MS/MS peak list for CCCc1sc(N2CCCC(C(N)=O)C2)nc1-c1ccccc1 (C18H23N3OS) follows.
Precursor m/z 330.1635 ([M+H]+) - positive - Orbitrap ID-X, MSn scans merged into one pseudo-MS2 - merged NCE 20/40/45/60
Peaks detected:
[67.0541(0.18) 91.0541(0.28) 103.0542(0.24) 104.0494(0.54) 128.0619(0.35) 130.0650(0.45) 190.0320(0.38) 191.0398(0.53) 220.0791(1.00) 237.1020(0.16) 313.1369(0.31) 330.1621(0.49)]
